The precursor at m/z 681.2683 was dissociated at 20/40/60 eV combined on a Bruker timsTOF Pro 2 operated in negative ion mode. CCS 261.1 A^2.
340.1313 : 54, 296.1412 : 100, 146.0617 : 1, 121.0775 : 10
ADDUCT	[2M-H]-
FORMULA	C18H19N3O4
FRAGMENTS	340.1313 C18H18N3O4-, 296.1412 C17H18N3O2-, 121.0775 C7H9N2-
GROUPS	carboxylic acid; amide; benzene ring; pyrazole
NAME	2-(2,3-dihydro-1-benzofuran-5-yl)-2-[(4,5,6,7-tetrahydro-1H-indazol-3-yl)formamido]acetic acid
SMILES	O=C(NC(C(=O)O)c1ccc2c(c1)CCO2)c1n[nH]c2c1CCCC2
